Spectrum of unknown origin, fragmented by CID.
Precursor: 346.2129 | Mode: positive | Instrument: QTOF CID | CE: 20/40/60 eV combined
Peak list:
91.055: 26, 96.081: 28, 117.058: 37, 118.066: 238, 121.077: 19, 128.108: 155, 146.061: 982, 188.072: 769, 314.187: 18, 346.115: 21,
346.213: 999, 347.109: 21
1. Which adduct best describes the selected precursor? [M+H]+
2. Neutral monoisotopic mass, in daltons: 345.2052
3. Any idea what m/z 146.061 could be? C9H8NO+
4. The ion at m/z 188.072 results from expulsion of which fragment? C8H18N2O
5. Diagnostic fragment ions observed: 91.055 = benzyl/tropylium
6. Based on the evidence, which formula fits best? C19H27N3O3
7. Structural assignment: COC1CC(CN(C)C(=O)c2ccc3c(c2)CCN3C(C)=O)N(C)C1
8. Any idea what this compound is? 1-acetyl-N-{[(2S,4S)-4-methoxy-1-methylpyrrolidin-2-yl]methyl}-N-methyl-2,3-dihydro-1H-indole-5-carboxamide
